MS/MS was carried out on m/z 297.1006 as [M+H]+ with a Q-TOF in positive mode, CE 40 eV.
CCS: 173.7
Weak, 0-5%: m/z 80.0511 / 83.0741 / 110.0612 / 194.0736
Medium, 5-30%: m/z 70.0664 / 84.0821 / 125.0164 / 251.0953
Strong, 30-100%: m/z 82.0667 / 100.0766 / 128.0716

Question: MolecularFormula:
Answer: C14H17ClN2O3
Question: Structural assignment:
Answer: O=C(CN1CCCC1C(=O)O)NCc1cccc(Cl)c1
